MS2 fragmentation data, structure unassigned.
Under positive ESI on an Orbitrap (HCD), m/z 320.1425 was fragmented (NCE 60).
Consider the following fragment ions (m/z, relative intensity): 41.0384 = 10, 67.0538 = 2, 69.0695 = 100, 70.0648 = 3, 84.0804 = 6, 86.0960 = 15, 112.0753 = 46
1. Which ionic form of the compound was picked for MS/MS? [M+H]+
2. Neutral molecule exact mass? 319.1354
3. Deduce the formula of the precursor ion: C16H22N3O2S+
4. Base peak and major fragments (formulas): 112.0753 C6H10NO+, 86.0960 C5H12N+, 84.0804 C5H10N+, 69.0695 C5H9+, 41.0384 C3H5+
5. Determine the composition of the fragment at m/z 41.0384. C3H5+
6. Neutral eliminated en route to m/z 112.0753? C10H12N2OS
7. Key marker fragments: 84.0804 = tetrahydropyridinium (piperidine type)
8. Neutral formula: C16H21N3O2S
9. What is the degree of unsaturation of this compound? 8
10. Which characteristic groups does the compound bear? nitrile; urea; piperidine; thiophene
11. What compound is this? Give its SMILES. CC1(C)Cc2c(sc(NC(=O)N3CCCCC3)c2C#N)CO1
